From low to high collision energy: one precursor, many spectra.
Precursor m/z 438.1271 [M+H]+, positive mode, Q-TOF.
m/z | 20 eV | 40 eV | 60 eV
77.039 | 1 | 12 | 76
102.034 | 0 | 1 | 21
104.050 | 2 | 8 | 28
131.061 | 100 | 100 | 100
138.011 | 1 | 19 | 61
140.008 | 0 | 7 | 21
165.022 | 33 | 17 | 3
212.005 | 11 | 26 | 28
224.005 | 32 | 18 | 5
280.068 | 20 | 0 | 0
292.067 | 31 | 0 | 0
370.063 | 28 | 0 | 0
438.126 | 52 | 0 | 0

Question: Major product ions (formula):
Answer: 370.063 C16H13ClN7S+, 292.067 C14H15ClN3S+, 280.068 C13H15ClN3S+, 224.005 C9H7ClN3S+, 212.005 C8H7ClN3S+, 77.039 C6H5+
Question: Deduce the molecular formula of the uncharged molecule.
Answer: C21H20ClN7S
Question: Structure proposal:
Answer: Clc1ccccc1-c1nnc(SCc2nnnn2-c2ccccc2)n1C1CCCC1
